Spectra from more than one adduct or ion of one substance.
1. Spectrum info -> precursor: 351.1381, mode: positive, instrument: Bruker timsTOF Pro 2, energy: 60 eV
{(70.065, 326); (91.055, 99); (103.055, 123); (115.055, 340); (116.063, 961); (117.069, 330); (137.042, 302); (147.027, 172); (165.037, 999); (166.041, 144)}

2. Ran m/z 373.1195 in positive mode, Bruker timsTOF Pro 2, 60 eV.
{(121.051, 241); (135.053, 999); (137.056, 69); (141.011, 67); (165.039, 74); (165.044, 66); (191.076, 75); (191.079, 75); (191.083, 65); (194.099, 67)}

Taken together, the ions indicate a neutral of 350.1308 from 351.1381 as [M+H]+; 350.1303 from 373.1195 as [M+Na]+.
Formula	C17H22N2O4S
Fragments	from the [M+Na]+ precursor, 191.079 C8H12N2NaO2+, 165.039 C9H9OS+, 135.053 C5H8N2NaO+
Smiles	O=C(CCS(=O)(=O)c1ccc2c(c1)CCC2)NC1CCCNC1=O
Name	3-(2,3-dihydro-1H-indene-5-sulfonyl)-N-(2-oxopiperidin-3-yl)propanamide
